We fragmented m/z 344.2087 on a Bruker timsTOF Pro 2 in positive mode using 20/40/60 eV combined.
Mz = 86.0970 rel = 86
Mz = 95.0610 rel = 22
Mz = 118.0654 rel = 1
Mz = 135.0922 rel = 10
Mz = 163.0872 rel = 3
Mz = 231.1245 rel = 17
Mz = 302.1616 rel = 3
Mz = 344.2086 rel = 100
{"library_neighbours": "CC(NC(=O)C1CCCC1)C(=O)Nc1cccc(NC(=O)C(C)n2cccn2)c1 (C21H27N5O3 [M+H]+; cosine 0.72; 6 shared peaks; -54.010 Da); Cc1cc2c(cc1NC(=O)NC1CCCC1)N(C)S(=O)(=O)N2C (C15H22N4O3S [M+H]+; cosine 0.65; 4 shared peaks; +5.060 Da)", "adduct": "[M+H]+", "formula": "C18H25N5O2", "fragments": "302.1616 C15H20N5O2+; 231.1245 C12H15N4O+; 135.0922 C8H11N2+; 95.0610 C5H7N2+; 86.0970 C5H12N+", "smiles": "CC(C)N(C)CC(=O)Nc1cccc(NC(=O)C(C)n2cccn2)c1", "name": "N-(3-{2-[methyl(propan-2-yl)amino]acetamido}phenyl)-2-(1H-pyrazol-1-yl)propanamide"}
